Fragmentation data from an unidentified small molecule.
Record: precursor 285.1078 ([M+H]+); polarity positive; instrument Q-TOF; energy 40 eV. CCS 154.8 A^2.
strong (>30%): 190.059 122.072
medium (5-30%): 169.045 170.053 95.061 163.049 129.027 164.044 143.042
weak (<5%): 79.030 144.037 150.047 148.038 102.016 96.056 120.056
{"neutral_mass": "284.0997", "precursor_ion": "C11H12F3N6+", "fragments": "190.059 C7H7F3N3+, 170.053 C7H6F2N3+, 122.072 C6H8N3+", "formula": "C11H11F3N6", "rdbe": "8", "groups": "aniline nitrogen, pyrimidine, trifluoromethyl", "smiles": "FC(F)(F)c1ccnc(NCCNc2cnccn2)n1", "name": "N1-(pyrazin-2-yl)-N2-[4-(trifluoromethyl)pyrimidin-2-yl]ethane-1,2-diamine"}
